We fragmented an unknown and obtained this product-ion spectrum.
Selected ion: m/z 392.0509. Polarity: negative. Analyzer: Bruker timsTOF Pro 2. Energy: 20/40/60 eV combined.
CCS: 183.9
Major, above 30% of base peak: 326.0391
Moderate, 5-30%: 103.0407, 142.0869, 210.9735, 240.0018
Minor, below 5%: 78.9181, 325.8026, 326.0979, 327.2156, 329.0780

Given [M+HCOO]-, one obtains M = 392.0509 - 44.9982 = 347.0527 Da.
Elemental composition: C14H19BrFNO3, -1.5 ppm, RDBE 5.
Explaining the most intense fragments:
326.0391 C14H17BrNO3-, loss of CH3FO2
240.0018 C10H11BrNO-, loss of C5H9FO4
142.0869 C7H12NO2-, loss of C8H8BrFO3
78.9181 Br-, loss of C15H20FNO5; bromide
Cleaved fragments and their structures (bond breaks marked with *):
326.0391 *c1ccc(Br)cc1CC(CO)CNC(=O)COCC
240.0018 *NCC(CO)Cc1cc(Br)ccc1*
Hence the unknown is CCOCC(=O)NCC(CO)Cc1cc(Br)ccc1F, corresponding to C14H19BrFNO3.
